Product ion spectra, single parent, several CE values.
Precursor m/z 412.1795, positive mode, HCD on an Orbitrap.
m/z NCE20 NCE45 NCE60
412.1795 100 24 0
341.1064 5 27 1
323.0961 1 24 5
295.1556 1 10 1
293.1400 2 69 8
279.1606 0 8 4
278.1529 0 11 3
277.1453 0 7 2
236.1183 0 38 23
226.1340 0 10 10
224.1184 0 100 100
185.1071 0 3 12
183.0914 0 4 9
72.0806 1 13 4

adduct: [M+H]+
fragments: 341.1064 C17H17N4O2S+, 323.0961 C17H15N4OS+, 185.1071 C12H13N2+, 72.0806 C4H10N+
formula: C21H25N5O2S
smiles: CCc1ccc(-c2ccc(-n3nc(C)c(S(=O)(=O)N4CCCC4)c3C)nn2)cc1
name: 3-[3,5-DIMETHYL-4-(PYRROLIDINE-1-SULFONYL)-1H-PYRAZOL-1-YL]-6-(4-ETHYLPHENYL)PYRIDAZINE
